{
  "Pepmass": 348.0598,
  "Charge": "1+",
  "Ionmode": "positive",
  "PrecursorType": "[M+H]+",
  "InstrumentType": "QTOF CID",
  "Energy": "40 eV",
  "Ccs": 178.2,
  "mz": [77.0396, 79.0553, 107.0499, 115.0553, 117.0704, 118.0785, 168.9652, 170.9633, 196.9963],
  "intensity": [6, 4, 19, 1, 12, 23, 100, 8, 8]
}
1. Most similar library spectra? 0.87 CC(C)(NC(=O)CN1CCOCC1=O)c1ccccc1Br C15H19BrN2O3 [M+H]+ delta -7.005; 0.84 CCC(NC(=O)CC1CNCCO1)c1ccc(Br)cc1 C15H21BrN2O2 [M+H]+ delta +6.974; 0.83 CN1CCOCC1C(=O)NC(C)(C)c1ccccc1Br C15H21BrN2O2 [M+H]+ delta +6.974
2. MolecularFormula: C17H18BrNO2
3. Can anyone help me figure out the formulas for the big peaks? 196.9963 C9H10Br+, 168.9652 C7H6Br+, 118.0785 C9H10+, 117.0704 C9H9+, 107.0499 C7H7O+, 79.0553 C6H7+, 77.0396 C6H5+
4. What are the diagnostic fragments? 77.0396 = phenyl
5. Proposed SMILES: CCC(NC(=O)COc1ccccc1)c1ccc(Br)cc1
